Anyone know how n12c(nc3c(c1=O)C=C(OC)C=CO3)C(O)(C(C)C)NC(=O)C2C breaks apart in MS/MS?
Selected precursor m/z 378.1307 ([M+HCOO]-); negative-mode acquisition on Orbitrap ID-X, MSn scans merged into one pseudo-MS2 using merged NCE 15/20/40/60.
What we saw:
<peaks>
332.1229|1.000
176.0224|0.395
245.0429|0.350
258.0506|0.339
260.0662|0.327
191.0458|0.232
246.0508|0.229
289.0687|0.207
</peaks>
